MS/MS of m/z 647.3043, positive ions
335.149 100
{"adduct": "[2M+Na]+", "neutral_mass": "312.1586", "formula": "C17H20N4O2", "fragments": "335.149 C17H20N4NaO2+", "instrument": "Bruker timsTOF Pro 2", "collision_energy": "40 eV", "ccs": "234.8"}
